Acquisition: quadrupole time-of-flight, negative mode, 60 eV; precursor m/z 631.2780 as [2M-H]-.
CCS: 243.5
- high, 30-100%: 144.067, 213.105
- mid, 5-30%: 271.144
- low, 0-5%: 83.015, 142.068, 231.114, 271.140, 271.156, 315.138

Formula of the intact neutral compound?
C17H20N2O4
The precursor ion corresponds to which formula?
C34H39N4O8-
Note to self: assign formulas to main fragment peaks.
271.144 C16H19N2O2-; 213.105 C13H13N2O-; 144.067 C6H10NO3-
Connectivity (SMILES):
O=C(O)CC1COCCN1C(=O)CCc1ccc2[nH]ccc2c1
